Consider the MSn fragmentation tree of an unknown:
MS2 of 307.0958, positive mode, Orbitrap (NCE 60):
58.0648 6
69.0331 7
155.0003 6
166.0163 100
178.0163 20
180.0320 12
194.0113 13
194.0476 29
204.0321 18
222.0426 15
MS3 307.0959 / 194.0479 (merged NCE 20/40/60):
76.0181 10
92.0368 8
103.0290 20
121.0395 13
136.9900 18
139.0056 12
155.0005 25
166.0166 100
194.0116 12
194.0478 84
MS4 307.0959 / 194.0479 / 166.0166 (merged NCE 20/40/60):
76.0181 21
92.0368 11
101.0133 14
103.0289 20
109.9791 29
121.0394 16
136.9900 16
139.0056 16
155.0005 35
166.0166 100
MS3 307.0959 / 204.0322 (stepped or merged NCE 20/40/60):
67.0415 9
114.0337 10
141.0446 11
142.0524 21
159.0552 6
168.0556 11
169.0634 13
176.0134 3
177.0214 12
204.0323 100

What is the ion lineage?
C14H16ClN4O2+, minus C5H7NO2 gives C9H9ClN3+, minus C2H4 gives C7H5ClN3+
C14H16ClN4O2+, minus C4H9NO2 gives C10H7ClN3+
Q: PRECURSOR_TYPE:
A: [M+H]+
Q: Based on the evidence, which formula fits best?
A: C14H15ClN4O2
Q: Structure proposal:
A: N#Cc1cnc(N2CCOC(C(=O)NC3CC3)C2)c(Cl)c1
